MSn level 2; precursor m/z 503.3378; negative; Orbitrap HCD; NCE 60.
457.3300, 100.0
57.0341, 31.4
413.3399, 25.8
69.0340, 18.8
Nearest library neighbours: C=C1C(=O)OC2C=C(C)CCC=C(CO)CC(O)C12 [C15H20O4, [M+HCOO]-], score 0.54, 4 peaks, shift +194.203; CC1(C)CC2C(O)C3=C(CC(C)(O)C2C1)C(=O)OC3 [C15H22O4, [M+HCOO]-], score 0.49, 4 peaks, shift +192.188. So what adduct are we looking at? [M+HCOO]-. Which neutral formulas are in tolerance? C29H46O4 (0.0 ppm), C27H48F2OS (+0.4 ppm), C23H47N4O3P (+2.2 ppm), C22H43FN6O3 (+3.3 ppm); 16 CHNOPSFCl formulas within 5 ppm. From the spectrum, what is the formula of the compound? C29H46O4. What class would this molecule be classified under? Oxosteroids. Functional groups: carboxylic acid, ketone, alcohol, steroid-type tetracycle. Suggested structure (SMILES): CC(=O)C1CCC2(C(=O)O)CCC3(C)C(CCC4C5(C)CCC(O)C(C)(C)C5CCC43C)C12. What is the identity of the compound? Platanic acid. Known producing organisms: Melaleuca ericifolia, Melaleuca leucadendra.
